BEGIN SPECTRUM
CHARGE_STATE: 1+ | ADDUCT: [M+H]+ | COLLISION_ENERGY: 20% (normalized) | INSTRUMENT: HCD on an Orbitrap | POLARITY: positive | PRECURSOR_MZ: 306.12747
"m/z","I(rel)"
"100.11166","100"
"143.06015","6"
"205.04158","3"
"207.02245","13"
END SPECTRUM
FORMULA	C15H19N3O2S
FRAGMENTS	207.02245 C9H7N2O2S+; 143.06015 C9H7N2+; 100.11166 C6H14N+
GROUPS	aniline nitrogen; sulfonamide; benzene ring; pyridine; piperidine
SMILES	CC1CCN(S(=O)(=O)Nc2cccc3cccnc23)CC1
